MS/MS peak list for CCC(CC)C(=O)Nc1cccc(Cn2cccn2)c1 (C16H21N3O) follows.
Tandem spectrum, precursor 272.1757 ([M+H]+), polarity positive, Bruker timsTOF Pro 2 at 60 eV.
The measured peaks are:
High, > 30 %	77.038 79.054 91.054 106.065
Mid, 5–30 %	89.039 103.055 115.054 117.070
CCS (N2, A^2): 163.8
